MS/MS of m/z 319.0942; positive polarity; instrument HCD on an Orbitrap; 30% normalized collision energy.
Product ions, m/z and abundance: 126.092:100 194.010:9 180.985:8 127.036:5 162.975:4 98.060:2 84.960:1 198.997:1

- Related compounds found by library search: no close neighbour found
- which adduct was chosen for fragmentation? [M+H]+
- neutral_monoisotopic_mass: 318.0861
- Formulas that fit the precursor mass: C9H15F4N4O2P (+0.2 ppm), C16H18N2OS2 (+2.7 ppm), C10H20F2N2O3S2 (-4.5 ppm); 37 CHNOPSFCl formulas within 5 ppm
- Empirical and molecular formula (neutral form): C16H18N2OS2
- Functional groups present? amide; thioether; benzene ring; pyrrolidine; thiazole
- Best-matching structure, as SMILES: O=C(CCSc1nc(-c2ccccc2)cs1)N1CCCC1
- Name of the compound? 3-oxo-3-(1-pyrrolidinyl)propyl 4-phenyl-1,3-thiazol-2-yl sulfide
